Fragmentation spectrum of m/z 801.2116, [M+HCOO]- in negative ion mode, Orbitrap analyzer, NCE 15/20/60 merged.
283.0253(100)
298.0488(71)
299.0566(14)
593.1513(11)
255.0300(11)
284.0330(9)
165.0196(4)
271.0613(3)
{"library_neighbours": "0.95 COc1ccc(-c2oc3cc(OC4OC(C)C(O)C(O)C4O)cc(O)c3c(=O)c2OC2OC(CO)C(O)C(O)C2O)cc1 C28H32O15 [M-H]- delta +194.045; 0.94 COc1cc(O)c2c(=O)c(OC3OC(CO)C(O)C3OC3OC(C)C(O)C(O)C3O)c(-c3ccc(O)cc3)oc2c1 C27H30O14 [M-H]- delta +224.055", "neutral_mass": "756.2113", "formula": "C33H40O20", "fragments": "593.1513 C27H29O15-; 299.0566 C16H11O6-; 298.0488 C16H10O6-", "class": "Phenylpropanoids and polyketides > Flavonoids", "np_class": "Shikimates and Phenylpropanoids > Flavonoids", "smiles": "COc1cc(O)c2c(=O)c(OC3OC(CO)C(O)C(O)C3OC3OCC(O)(CO)C3O)c(-c3ccc(OC4OC(CO)C(O)C(O)C4O)cc3)oc2c1", "name": "Complanatoside b", "reported_from": "Astragalus complanatus"}
